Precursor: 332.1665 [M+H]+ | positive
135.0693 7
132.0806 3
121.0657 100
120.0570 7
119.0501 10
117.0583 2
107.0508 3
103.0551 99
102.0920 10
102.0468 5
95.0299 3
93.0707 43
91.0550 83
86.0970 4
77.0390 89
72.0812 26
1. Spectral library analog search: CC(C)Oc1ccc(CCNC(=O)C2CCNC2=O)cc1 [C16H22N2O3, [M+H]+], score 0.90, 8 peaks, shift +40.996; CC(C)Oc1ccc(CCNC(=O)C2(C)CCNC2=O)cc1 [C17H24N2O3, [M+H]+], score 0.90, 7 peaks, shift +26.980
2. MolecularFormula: C19H22FNO3
3. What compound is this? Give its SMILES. CN(CCc1ccccc1O)C(=O)C(C)(C)Oc1ccc(F)cc1
4. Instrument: Bruker timsTOF Pro 2
5. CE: 60 eV
6. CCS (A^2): 174.2
